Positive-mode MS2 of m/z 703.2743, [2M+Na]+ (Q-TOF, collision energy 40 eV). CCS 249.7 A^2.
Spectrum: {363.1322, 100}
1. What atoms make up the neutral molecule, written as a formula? C19H20N2O4
